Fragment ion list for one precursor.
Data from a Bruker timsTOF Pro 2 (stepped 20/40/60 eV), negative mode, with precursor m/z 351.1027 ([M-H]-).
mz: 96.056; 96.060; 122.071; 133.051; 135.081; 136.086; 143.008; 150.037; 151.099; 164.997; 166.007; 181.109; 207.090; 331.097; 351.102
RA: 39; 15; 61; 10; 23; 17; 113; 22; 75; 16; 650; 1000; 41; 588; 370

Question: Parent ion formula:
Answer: C16H17ClFN4O2-
Question: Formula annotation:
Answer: C16H18ClFN4O2
Question: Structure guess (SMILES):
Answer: Cc1nnc(C2OCCC2CNC(=O)Cc2c(F)cccc2Cl)[nH]1
